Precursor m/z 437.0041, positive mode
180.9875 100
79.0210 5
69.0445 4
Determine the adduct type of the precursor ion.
[M+H]+
Uncharged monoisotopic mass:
435.9971
Formula:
C20H15Cl3N2OS
Calculated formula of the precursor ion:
C20H16Cl3N2OS+
Detected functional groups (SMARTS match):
benzene ring; thiophene; imidazole; aryl chloride
Assigned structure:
c1c(Cl)ccc(C(Cn2ccnc2)OCc2csc3c(Cl)cccc23)c1Cl
Best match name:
Sertaconazole
Instrument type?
Orbitrap ID-X
Energy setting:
45% (normalized)
